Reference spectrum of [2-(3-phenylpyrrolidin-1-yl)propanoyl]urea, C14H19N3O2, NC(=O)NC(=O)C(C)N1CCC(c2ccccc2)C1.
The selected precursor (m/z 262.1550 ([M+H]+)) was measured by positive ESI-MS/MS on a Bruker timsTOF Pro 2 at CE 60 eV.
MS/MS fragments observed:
(77.039,3)[C6H5+]  (91.054,100)[C7H7+]  (103.054,8)[C8H7+]  (105.070,5)[C8H9+]  (115.054,12)[C9H7+]  (116.062,24)[C9H8+]  (128.063,6)[C10H8+]  (129.070,14)[C10H9+]  (131.086,26)[C10H11+]  (174.129,3)[C12H16N+]
Collision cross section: 162.1
